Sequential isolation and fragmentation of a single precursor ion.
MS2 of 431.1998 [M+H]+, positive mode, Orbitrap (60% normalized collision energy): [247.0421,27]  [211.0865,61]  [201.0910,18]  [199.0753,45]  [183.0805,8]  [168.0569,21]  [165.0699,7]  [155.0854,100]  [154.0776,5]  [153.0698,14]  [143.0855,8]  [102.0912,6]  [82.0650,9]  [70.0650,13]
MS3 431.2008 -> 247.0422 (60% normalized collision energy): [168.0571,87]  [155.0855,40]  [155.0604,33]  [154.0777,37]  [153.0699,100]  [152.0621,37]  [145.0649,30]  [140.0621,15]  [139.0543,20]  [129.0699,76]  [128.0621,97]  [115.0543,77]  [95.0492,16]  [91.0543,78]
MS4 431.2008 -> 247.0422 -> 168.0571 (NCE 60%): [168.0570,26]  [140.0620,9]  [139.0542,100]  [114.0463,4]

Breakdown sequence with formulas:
C23H31N2O4S+ -(C10H20N2O)-> C13H11O3S+ -(CH3O2S)-> C12H8O+
{"formula": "C23H30N2O4S", "smiles": "COC1CCN(C2CCN(S(=O)(=O)c3ccc(Oc4cccc(C)c4)cc3)CC2)C1"}
